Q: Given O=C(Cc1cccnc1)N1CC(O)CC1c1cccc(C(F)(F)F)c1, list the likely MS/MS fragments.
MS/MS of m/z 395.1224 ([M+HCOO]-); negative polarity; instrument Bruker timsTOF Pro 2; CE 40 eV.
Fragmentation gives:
Weak: 199.0424 201.0474 210.0586 230.0775
Medium: 84.0087 [C3H2NO2-] 186.0531 [C9H7F3N-] 192.0631 [C11H8F2N-] 228.0640 [C11H9F3NO-] 256.0607
Strong: 92.0507 [C6H6N-] 118.0295 [C7H4NO-] 177.0664 [C9H9N2O2-]
